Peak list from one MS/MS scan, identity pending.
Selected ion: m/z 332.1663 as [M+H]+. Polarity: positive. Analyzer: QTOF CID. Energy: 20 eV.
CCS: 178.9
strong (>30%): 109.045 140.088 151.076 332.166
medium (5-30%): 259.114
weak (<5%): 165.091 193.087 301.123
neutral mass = 331.1584
precursor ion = C19H23FNO3+
fragments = 301.123 C18H18FO3+, 140.088 C8H11FN+, 109.045 C7H6F+
neutral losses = CH5N (methylamine) to 301.123
diagnostic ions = 109.045 = fluorobenzyl
formula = C19H22FNO3
rdbe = 9
groups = amide; methoxy; benzene ring; aryl fluoride
smiles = COc1ccc(CCC(=O)N(C)Cc2ccccc2F)cc1OC
name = 3-(3,4-dimethoxyphenyl)-N-[(2-fluorophenyl)methyl]-N-methylpropanamide
